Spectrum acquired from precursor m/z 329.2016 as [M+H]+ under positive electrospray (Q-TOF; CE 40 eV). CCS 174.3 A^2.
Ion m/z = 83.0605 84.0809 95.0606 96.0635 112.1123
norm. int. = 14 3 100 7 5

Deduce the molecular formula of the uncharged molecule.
C15H28N4O2S
Structure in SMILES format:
CCC1CN(S(=O)(=O)C(C)C)CCC1NCc1nccn1C
